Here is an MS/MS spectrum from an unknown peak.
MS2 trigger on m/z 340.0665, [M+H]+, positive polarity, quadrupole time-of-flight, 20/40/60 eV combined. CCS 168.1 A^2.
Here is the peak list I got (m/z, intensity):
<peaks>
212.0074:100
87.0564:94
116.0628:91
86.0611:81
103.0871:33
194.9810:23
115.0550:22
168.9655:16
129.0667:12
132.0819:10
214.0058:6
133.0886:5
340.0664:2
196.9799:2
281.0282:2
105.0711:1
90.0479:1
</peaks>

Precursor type [M+H]+; M(neutral) = 340.0665 - 1.0073 = 339.0592 Da.
The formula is C14H18BrN3O2 (+2.9 ppm, RDBE 7).
Main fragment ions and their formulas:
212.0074 C9H11BrN+, loss of C5H8N2O2
116.0628 C9H8+, loss of C5H11BrN3O2
103.0871 C4H11N2O+, loss of C10H8BrNO
87.0564 C3H7N2O+, loss of C11H12BrNO
86.0611 C4H8NO+, loss of C10H11BrN2O
The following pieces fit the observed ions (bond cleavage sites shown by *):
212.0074 *NC1CC1c1ccccc1Br
116.0628 *c1ccccc1C1CC1*
103.0871 *NCCNC(C)=O
86.0611 *CCNC(C)=O
Formula C14H18BrN3O2 - structure CC(=O)NCCNC(=O)NC1CC1c1ccccc1Br.
Remember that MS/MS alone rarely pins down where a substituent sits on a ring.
